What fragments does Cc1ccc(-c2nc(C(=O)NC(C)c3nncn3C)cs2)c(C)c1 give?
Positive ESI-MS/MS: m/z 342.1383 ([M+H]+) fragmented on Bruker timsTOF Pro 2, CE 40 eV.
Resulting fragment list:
|MZ|I|Annotation|
|---:|---:|---:|
|216.048|100|C12H10NOS+|
|188.053|17|C11H10NS+|
|110.072|15|C5H8N3+|
|234.059|8||
|84.056|7|C3H6N3+|
|144.081|2||
|161.042|2||
CCS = 190.3
